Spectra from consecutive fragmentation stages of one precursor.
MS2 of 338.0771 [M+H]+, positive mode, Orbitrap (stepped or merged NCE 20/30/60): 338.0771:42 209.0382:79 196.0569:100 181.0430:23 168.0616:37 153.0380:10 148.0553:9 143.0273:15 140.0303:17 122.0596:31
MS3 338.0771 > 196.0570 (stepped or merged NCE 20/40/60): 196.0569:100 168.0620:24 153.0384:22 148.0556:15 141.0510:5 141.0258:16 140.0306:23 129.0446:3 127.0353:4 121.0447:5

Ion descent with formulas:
C15H14F2N3O2S+ -(C5H6N2OS)-> C10H8F2NO+
{"formula": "C15H13F2N3O2S", "smiles": "Cc1cc(=O)n2c(n1)SCC2CC(=O)Nc1ccc(F)c(F)c1"}
